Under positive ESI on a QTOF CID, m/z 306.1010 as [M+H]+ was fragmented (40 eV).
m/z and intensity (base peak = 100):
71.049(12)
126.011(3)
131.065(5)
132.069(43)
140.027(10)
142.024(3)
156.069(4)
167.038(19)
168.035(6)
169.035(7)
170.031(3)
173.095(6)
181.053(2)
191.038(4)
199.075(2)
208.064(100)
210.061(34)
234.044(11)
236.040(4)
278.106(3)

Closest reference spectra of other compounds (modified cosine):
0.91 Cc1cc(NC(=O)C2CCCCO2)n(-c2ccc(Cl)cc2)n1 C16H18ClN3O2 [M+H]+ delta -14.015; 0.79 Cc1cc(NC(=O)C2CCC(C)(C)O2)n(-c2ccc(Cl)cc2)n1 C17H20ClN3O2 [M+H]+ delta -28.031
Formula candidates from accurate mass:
C12H17ClFN3O3 (-1.7 ppm), C15H16ClN3O2 (+2.0 ppm), C14H16N3O3P (+2.6 ppm), C14H21Cl2NO2 (-4.0 ppm), C10H16ClF4N3O (+6.3 ppm); 50 CHNOPSFCl formulas within 10 ppm
From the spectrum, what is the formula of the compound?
C15H16ClN3O2
Which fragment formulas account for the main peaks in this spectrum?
234.044 C11H9ClN3O+; 208.064 C10H11ClN3+; 191.038 C10H8ClN2+; 156.069 C10H8N2+; 71.049 C4H7O+
Ring/double-bond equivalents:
9
Can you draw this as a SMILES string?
C1(C(=O)Nc2cc(C)nn2-c2ccc(Cl)cc2)CCCO1
